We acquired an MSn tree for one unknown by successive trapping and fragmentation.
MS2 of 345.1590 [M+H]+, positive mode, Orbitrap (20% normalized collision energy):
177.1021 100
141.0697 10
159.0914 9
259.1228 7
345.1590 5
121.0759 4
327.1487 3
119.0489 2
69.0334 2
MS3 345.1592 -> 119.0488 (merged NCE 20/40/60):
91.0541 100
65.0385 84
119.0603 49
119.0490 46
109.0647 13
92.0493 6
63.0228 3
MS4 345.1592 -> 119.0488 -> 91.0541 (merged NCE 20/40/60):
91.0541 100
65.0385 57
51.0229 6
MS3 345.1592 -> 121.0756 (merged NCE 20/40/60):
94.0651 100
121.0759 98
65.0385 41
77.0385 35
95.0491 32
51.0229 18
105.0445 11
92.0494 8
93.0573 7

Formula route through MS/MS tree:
C22H21N2O2+ -(C15H12O2)-> C7H9N2+
{"formula": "C22H20N2O2", "smiles": "c1cccc2c(CC(=O)N3CC(C)C(=O)Nc4ccccc43)cccc12"}
